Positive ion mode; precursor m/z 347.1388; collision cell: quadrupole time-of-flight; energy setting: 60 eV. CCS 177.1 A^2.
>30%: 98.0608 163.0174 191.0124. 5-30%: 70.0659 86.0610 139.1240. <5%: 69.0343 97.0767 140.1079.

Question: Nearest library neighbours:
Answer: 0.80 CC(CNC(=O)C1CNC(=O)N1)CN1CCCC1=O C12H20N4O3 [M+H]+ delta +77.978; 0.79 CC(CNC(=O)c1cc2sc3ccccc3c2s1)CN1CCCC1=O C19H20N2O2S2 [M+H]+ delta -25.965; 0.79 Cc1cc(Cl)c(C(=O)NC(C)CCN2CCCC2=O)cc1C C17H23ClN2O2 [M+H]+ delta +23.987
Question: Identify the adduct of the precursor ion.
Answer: [M+H]+
Question: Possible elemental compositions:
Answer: C19H20F2N2S (0.0 ppm), C13H20ClFN6O2 (-1.5 ppm), C14H23F4O3P (-1.6 ppm), C16H18F4N2O2 (+3.1 ppm), C14H29ClFO2PS (+4.9 ppm); 79 CHNOPSFCl formulas within 10 ppm
Question: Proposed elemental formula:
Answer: C16H18F4N2O2
Question: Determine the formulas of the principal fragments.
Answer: 139.1240 C8H15N2+, 98.0608 C5H8NO+, 97.0767 C5H9N2+, 86.0610 C4H8NO+, 70.0659 C4H8N+
Question: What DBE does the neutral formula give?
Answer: 7
Question: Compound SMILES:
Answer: CC(CCN1CCCC1=O)NC(=O)c1cc(C(F)(F)F)ccc1F
